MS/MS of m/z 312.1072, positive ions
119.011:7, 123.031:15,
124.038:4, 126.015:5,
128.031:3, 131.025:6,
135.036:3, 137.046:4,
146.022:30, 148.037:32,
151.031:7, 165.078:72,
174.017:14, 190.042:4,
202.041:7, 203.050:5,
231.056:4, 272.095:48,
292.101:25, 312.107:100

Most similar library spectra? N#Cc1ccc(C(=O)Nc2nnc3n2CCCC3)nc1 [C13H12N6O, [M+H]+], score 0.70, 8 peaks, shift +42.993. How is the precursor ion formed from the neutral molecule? [M+H]+. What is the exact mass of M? 311.0994. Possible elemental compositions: C13H12F3N5O (+1.7 ppm), C13H20F3NS2 (+3.2 ppm), C12H16F3NO5 (+6.0 ppm), C9H18ClF4N3O2 (-7.9 ppm), C9H19Cl2N7O (-9.3 ppm); 42 CHNOPSFCl formulas within 10 ppm. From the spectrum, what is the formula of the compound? C13H12F3N5O. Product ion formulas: 272.095 C13H11FN5O+; 165.078 C7H9N4O+; 148.037 C6H5F3N+. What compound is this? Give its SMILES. O=C(Nc1nnc2n1CCCC2)c1ccncc1C(F)(F)F. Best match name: N-{5H,6H,7H,8H-[1,2,4]triazolo[4,3-a]pyridin-3-yl}-3-(trifluoromethyl)pyridine-4-carboxamide. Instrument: Bruker timsTOF Pro 2. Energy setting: 20/40/60 eV combined. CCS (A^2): 162.6.
